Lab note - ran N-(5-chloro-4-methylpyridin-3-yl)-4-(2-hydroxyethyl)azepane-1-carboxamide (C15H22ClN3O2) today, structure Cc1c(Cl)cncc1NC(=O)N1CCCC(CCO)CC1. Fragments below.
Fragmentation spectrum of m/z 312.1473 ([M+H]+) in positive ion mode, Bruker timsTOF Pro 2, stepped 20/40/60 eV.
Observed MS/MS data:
78.0339	13 [C5H4N+]
105.0448	19 [C6H5N2+]
126.1279	53 [C8H16N+]
133.0397	25 [C7H5N2O+]
144.1387	9 [C8H18NO+]
150.0664	13 [C7H8N3O+]
151.0504	75
162.0660	11 [C8H8N3O+]
169.0164	44 [C7H6ClN2O+]
276.1712	100 [C15H22N3O2+]
312.1491	7 [C15H23ClN3O2+]
CCS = 177.2
